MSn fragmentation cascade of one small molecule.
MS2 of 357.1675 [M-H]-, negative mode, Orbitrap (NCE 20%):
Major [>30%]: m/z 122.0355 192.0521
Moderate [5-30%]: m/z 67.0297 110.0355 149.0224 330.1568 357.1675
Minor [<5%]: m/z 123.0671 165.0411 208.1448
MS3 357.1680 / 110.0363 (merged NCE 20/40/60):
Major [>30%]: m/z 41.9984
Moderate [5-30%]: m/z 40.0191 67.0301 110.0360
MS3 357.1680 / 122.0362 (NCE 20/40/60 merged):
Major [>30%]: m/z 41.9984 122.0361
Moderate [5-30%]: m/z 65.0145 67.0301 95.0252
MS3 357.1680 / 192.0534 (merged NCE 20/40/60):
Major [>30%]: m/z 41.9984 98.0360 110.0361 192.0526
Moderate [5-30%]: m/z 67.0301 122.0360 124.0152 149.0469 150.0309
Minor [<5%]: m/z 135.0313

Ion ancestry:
C17H21N6O3-, minus C10H15NO gives C7H6N5O2-
formula	C17H22N6O3
smiles	O=C(Cn1ncn2nccc2c1=O)NC1CC(=O)N(C2CCCCC2)C1
